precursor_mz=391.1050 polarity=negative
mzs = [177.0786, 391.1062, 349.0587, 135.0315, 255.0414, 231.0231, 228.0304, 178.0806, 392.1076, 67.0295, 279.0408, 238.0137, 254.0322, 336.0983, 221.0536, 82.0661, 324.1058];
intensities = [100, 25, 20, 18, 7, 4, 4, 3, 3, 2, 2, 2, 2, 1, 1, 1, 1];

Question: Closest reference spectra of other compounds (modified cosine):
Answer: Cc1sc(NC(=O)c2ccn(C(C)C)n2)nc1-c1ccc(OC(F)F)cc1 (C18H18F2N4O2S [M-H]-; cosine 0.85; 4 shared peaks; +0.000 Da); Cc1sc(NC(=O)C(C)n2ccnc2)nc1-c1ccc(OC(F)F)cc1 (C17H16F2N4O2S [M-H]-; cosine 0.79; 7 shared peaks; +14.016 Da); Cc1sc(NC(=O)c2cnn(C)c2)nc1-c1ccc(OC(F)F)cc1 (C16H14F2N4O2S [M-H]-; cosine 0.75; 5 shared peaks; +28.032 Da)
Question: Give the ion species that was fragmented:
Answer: [M-H]-
Question: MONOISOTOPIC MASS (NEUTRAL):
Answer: 392.1119
Question: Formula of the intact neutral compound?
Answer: C18H18F2N4O2S
Question: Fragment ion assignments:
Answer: 349.0587 C15H11F2N4O2S-; 255.0414 C11H9F2N2OS-; 231.0231 C11H7N2O2S-; 228.0304 C10H8F2NOS-
Question: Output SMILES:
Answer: Cc1sc(NC(=O)c2ccnn2C(C)C)nc1-c1ccc(OC(F)F)cc1
Question: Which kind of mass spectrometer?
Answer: Bruker timsTOF Pro 2
Question: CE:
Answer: 40 eV
Question: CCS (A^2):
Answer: 198.9
